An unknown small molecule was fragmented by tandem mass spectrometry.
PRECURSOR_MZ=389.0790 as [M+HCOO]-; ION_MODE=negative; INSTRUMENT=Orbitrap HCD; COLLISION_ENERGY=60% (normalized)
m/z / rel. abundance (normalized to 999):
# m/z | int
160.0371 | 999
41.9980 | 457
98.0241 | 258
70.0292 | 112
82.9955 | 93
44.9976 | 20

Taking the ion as [M+HCOO]-, the neutral mass is 389.0790 - 44.9982 = 344.0808 Da.
Entry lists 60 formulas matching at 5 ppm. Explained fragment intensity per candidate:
C13H9F5N6 -0.3 ppm, 100%
C15H15F3N2O2S +0.5 ppm, 100%
C13H12N8O2S +1.2 ppm, 100%
C18H17FN2S2 -2.7 ppm, 100%
C14H14F2N2O6 -3.5 ppm, 100%
On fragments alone C15H15F3N2O2S and C13H9F5N6 are a draw. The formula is C15H15F3N2O2S (+0.5 ppm, RDBE 8).
Fragments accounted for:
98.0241 C4H4NO2-, loss of C12H12F3NO2S
70.0292 C3H4NO-, loss of C13H12F3NO3S
41.9980 CNO-, loss of C15H16F3NO3S; cyanate
Structural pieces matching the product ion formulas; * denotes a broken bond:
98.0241 *C(=O)NCC(*)(C)O
70.0292 *NCC(*)(C)O
The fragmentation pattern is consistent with CC(O)(CNC(=O)Nc1cccc(C(F)(F)F)c1)c1cccs1, formula C15H15F3N2O2S.
Can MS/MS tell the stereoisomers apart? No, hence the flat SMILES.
